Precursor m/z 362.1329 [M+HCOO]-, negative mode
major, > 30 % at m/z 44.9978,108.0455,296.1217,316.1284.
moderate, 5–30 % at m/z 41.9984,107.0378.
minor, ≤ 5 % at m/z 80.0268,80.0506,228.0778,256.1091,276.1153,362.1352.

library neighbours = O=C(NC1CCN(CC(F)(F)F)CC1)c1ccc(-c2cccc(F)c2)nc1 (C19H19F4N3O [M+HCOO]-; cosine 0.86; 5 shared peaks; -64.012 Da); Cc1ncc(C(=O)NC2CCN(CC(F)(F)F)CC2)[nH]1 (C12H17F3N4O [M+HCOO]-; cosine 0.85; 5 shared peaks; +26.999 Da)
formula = C14H18F3N3O2
fragments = 316.1284 C14H17F3N3O2-; 296.1217 C14H16F2N3O2-; 108.0455 C6H6NO-
diagnostic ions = 41.9984 = cyanate
rdbe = 6
groups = amide; tertiary amine; pyridine; piperidine; trifluoromethyl
smiles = Cn1cc(C(=O)NC2CCN(CC(F)(F)F)CC2)ccc1=O
instrument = Orbitrap ID-X, MSn scans merged into one pseudo-MS2
collision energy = NCE 15/20/40/60 merged
